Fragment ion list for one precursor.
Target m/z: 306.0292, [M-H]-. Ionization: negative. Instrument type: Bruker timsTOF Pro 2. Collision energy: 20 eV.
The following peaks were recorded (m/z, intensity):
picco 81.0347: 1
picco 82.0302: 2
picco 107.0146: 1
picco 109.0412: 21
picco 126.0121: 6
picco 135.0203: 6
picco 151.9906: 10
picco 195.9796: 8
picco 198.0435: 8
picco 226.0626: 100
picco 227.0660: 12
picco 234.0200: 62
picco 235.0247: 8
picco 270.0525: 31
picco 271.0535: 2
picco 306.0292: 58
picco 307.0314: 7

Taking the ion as [M-H]-, the neutral mass is 306.0292 + 1.0073 = 307.0365 Da.
Note: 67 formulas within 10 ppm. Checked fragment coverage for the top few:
C13H10ClN3O4 +1.6 ppm, 83%
C12H10N3O5P +2.2 ppm, 74%
C10H12F2N3O2PS +2.9 ppm, 44%
C8H11Cl2N7O2 +4.4 ppm, 38%
The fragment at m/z 270.0525 argues against C12H10N3O5P, since only C13H10ClN3O4 gives a fit, namely C13H8N3O4-.
The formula C13H10ClN3O4 best accounts for the observed fragments, at +1.6 ppm and RDBE 10.
Observed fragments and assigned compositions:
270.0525 C13H8N3O4-, loss of hydrogen chloride (ClH)
226.0626 C12H8N3O2-, loss of CHClO2
195.9796 C8H3ClNO3-, loss of C5H6N2O
151.9906 C7H3ClNO-, loss of C6H6N2O3
109.0412 C5H5N2O-, loss of C8H4ClNO3
Confirmed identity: 4-chloro-3-(1-methyl-6-oxo-1,6-dihydropyridazine-3-amido)benzoic acid, C13H10ClN3O4, O=C(Nc1cc(C(=O)O)ccc1Cl)c1ccc(=O)n(C)n1
